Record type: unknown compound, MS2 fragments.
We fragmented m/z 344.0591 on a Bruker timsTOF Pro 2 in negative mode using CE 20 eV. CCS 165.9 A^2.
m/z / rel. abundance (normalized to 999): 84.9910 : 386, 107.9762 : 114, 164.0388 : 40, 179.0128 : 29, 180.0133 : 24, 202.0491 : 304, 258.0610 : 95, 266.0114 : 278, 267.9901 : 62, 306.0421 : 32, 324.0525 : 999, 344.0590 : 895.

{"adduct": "[M-H]-", "formula": "C12H15F4NO4S", "smiles": "CCC(O)CCNS(=O)(=O)c1c(F)cccc1OC(F)(F)F"}
